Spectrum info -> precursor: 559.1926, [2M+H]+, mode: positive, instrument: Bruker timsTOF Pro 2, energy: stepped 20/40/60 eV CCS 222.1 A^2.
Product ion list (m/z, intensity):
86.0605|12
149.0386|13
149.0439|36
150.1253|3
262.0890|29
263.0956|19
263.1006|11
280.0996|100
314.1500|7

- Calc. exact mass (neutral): 279.0929
- Which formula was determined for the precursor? C28H35N2O6S2+
- Assigned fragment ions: 280.0996 C14H18NO3S+; 262.0890 C14H16NO2S+; 86.0605 C4H8NO+
- Ion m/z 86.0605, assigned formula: C4H8NO+
- Composition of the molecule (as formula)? C14H17NO3S
- Count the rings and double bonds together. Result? 7
- List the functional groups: carboxylic acid, amide, thioether, benzene ring
- Structure, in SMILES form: CC(CNC(=O)C1SCCc2ccccc21)C(=O)O
